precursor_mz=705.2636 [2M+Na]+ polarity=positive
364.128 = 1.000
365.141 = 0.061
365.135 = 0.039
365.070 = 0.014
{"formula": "C18H19N3O4", "instrument": "Bruker timsTOF Pro 2", "collision_energy": "stepped 20/40/60 eV", "ccs": "257.4"}
